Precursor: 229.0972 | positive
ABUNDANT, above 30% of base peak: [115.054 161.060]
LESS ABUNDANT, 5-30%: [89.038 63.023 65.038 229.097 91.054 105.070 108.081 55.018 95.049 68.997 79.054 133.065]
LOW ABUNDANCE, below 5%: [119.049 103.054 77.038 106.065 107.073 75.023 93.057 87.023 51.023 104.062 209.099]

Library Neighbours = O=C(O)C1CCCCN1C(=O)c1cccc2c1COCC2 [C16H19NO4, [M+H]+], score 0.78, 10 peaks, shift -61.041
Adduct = [M+H]+
Formula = C13H12N2O2
Fragments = 161.060 C10H9O2+, 115.054 C9H7+, 105.070 C8H9+, 91.054 C7H7+, 89.038 C7H5+
Class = Cinnamic acids and derivatives / Cinnamic acids
Smiles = c1(Cn2ccnc2)ccc(C=CC(=O)O)cc1
Name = ozagrel
Instrument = Orbitrap ID-X, MSn scans merged into one pseudo-MS2
Collision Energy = stepped or merged NCE 20/30/40/60
